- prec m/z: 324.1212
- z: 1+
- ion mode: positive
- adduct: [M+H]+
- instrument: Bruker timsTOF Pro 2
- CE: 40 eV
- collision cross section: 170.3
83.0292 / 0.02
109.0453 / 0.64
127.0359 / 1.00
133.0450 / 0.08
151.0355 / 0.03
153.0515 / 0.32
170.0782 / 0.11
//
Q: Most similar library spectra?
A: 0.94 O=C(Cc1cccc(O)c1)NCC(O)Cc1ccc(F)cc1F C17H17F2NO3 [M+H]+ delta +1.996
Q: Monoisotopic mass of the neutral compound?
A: 323.1133
Q: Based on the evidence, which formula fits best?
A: C17H16F3NO2
Q: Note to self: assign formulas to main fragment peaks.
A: 153.0515 C9H7F2+, 151.0355 C9H5F2+, 133.0450 C9H6F+, 127.0359 C7H5F2+, 109.0453 C7H6F+
Q: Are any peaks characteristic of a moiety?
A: 109.0453 = fluorobenzyl
Q: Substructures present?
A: amide, alcohol, benzene ring, aryl fluoride
Q: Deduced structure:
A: O=C(Cc1ccccc1F)NCC(O)Cc1ccc(F)cc1F
